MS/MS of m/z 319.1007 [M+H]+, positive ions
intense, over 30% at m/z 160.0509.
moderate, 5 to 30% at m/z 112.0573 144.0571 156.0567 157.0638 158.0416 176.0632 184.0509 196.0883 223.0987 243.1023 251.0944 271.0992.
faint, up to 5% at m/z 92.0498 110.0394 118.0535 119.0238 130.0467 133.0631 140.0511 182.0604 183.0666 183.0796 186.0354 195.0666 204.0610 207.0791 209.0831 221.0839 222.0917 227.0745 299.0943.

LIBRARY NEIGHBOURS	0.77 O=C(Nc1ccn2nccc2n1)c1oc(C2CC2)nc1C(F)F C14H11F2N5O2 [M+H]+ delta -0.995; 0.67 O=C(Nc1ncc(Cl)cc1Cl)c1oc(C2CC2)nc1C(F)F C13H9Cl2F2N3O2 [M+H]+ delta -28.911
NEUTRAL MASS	318.0928
CANDIDATE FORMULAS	C15H12F2N4O2 (+1.9 ppm), C8H20FN4O4PS (+2.3 ppm), C19H20Cl2 (-2.5 ppm), C8H19ClN4O7 (-2.5 ppm), C11H21Cl2FN2O3 (+6.6 ppm); 68 CHNOPSFCl formulas within 10 ppm
FORMULA	C15H12F2N4O2
FRAGMENTS	271.0992 C14H12FN4O+; 160.0509 C8H6N3O+; 158.0416 C7H6F2NO+
SMILES	O=C(Nc1cccc2nccn12)c1oc(C2CC2)nc1C(F)F
INSTRUMENT	Bruker timsTOF Pro 2
COLLISION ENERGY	40 eV
CCS	173.2
